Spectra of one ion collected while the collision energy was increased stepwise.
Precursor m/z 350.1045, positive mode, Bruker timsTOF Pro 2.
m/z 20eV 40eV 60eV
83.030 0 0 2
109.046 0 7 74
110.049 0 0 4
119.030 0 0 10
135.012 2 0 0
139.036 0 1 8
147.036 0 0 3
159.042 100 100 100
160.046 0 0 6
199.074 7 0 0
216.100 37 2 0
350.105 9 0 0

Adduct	[M+H]+
Fragments	216.100 C11H13F3N+, 159.042 C8H6F3+
Formula	C15H18F3NO3S
Smiles	CC(C(=O)N(Cc1ccc(C(F)(F)F)cc1)C1CC1)S(C)(=O)=O
Name	N-cyclopropyl-2-methanesulfonyl-N-{[4-(trifluoromethyl)phenyl]methyl}propanamide
